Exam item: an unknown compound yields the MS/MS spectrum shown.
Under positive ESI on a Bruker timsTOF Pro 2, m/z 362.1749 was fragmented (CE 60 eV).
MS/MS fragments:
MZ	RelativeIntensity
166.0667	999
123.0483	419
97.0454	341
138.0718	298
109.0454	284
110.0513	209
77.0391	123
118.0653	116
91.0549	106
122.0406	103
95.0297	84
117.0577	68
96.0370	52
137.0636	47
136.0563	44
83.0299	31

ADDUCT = [M+H]+
FORMULA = C16H20FN7O2
SMILES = CN(C)c1ccc(C(=O)N2CCN(C(=O)Cn3cnnn3)CC2)c(F)c1
